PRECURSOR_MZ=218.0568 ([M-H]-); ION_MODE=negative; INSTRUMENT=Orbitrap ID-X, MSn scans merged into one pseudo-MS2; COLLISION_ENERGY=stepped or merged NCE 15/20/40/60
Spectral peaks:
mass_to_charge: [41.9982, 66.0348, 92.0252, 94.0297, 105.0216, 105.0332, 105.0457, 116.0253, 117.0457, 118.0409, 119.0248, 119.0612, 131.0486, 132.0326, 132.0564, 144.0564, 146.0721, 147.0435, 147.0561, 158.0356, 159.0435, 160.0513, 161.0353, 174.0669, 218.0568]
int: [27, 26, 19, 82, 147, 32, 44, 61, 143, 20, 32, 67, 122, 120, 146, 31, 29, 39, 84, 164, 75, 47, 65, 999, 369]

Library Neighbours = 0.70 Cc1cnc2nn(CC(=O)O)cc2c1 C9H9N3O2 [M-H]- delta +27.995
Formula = C10H9N3O3
Diagnostic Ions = 41.9982 = cyanate
Name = 1-(1-methyl-1H-pyrazol-4-yl)-6-oxo-1,6-dihydropyridine-3-carboxylic acid
Smiles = Cn1cc(-n2cc(C(=O)O)ccc2=O)cn1
